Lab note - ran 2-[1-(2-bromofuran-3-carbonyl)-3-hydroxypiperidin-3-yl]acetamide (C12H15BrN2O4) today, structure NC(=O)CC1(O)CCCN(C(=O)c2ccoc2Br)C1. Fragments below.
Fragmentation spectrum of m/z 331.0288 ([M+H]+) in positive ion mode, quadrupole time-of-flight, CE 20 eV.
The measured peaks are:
m/z 172.9240, Int. 513; m/z 267.9968, Int. 388; m/z 295.9913, Int. 989; m/z 313.0184, Int. 999; m/z 331.0292, Int. 567
